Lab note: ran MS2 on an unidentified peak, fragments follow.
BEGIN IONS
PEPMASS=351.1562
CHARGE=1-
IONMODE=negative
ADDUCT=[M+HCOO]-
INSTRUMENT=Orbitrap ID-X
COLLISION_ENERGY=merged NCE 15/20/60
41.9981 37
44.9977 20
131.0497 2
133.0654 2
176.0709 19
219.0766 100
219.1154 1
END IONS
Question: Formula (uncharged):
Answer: C16H22N2O4
Question: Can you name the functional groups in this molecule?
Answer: amide; alcohol; carbamate; benzene ring
Question: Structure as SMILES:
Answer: NC(=O)C(O)C(Cc1ccccc1)NC(=O)OC1CCCC1
